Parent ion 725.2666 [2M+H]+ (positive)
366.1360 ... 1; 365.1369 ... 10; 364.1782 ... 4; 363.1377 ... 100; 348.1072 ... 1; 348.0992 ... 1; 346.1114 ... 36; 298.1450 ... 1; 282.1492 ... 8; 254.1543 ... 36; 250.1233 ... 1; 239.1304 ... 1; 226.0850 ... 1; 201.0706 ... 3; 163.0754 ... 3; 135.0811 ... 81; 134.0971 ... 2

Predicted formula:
C18H22N2O4S
Tentative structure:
COc1ccc(C)cc1CC(=O)Nc1cc(S(N)(=O)=O)cc(C)c1C
MS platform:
Bruker timsTOF Pro 2
Energy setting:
40 eV
CCS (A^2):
260.5
